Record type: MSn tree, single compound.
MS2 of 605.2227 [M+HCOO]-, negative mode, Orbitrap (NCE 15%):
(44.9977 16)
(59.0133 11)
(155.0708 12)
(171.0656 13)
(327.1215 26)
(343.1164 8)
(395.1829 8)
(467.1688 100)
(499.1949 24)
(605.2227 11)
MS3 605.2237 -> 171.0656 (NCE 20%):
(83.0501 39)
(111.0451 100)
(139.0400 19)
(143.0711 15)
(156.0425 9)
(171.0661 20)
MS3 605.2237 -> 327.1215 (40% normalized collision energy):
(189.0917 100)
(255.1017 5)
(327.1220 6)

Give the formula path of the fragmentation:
C30H37O13- -(C22H26O9)-> C8H11O4-
C30H37O13- -(C11H18O8)-> C19H19O5-
1. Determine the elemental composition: C29H36O11
2. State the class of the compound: Triterpenoids
3. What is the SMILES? COC(=O)C(O)C1C(C)(C)C(OC(C)=O)C2(O)C(=O)C1(C)C1CCC3(C)C(c4ccoc4)OC(=O)CC3C13OC23
